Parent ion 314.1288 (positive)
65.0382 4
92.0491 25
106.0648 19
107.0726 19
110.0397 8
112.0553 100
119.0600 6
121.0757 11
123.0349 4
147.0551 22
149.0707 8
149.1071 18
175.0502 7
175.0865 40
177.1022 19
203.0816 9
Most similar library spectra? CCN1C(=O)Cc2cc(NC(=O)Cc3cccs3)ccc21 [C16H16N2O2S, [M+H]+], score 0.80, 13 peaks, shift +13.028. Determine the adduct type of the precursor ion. [M+H]+. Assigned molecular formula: C17H16FN3O2. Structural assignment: c1cc(NC(=O)Nc2ccc3c(c2)CC(=O)N3CC)ccc1F. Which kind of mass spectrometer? Orbitrap ID-X. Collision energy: 60% (normalized).
